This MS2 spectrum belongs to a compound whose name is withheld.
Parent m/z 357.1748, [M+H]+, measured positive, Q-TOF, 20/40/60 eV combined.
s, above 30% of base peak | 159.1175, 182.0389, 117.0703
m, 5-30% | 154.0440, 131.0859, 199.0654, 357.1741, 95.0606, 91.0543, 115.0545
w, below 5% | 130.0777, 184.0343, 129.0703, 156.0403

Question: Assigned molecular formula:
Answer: C19H24N4OS
Question: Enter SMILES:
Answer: Cc1cc(N)nc(SCC(=O)NC(C)c2ccc3c(c2)CCCC3)n1
